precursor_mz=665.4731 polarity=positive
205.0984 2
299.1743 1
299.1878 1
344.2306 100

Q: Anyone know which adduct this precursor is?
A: [2M+Na]+
Q: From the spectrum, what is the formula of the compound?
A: C18H31N3O2
Q: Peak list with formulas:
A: 344.2306 C18H31N3NaO2+
Q: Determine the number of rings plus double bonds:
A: 5
Q: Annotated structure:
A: CCCCN1CCCCC1C(=O)NCC(c1ccco1)N(C)C
Q: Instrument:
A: Bruker timsTOF Pro 2
Q: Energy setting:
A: 40 eV
Q: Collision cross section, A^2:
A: 269.0
